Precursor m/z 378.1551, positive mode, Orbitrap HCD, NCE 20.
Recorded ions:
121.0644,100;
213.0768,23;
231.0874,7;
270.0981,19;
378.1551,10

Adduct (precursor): [M+H]+. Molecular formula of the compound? C20H19N5O3. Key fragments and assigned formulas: 270.0981 C13H12N5O2+, 121.0644 C8H9O+. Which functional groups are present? methoxy; aniline nitrogen; benzene ring; pyrazole; pyrimidine. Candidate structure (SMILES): COc1ccc(Cn2c(=O)n(C)c(=O)c3c(Nc4ccccc4)[nH]nc32)cc1.
